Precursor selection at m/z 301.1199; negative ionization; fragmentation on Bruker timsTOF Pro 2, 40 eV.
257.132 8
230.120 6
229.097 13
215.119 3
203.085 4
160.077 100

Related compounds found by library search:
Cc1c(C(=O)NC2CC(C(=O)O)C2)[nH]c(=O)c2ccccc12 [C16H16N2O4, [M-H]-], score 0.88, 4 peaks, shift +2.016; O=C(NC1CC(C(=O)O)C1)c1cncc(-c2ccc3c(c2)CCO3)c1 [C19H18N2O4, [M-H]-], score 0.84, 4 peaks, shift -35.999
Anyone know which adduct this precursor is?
[M-H]-
How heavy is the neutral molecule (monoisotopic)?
302.1267
Formula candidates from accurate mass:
C16H18N2O4 (+1.7 ppm), C13H25ClF2OS (-3.6 ppm), C14H23O5P (-3.8 ppm); 41 CHNOPSFCl formulas within 10 ppm
Empirical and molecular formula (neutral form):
C16H18N2O4
Composition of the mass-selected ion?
C16H17N2O4-
Give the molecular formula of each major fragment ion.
257.132 C15H17N2O2-, 230.120 C14H16NO2-, 160.077 C10H10NO-
Identify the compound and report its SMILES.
C(C)(=O)N1CCc2cc(C(=O)NC3CC(C(=O)O)C3)ccc21
